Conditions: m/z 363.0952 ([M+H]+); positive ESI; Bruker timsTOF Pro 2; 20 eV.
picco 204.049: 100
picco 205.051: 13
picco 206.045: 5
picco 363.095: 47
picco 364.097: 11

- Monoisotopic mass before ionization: 362.0871
- Formula: C16H18N4O2S2
- Peak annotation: 204.049 C11H10NOS+
- Sum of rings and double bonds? 10
- Structure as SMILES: COCCn1cnnc1SCc1csc(-c2cccc(OC)c2)n1
